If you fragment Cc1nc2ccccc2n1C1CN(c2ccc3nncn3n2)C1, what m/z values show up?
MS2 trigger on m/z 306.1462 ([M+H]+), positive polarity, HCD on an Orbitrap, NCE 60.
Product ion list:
55.0176 | 39
64.0179 | 37
65.0383 | 7
92.0491 | 9
146.0458 | 100 = C6H4N5+
159.0914 | 49 = C10H11N2+
174.0774 | 8 = C8H8N5+
